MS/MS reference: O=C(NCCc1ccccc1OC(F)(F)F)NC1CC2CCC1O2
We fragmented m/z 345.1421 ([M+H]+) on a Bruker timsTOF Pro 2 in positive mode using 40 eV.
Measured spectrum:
114.0917:100 79.0547:49 97.0653:47 96.0812:26 189.0527:17 77.0391:14 103.0549:8 72.0449:7
CCS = 171.6
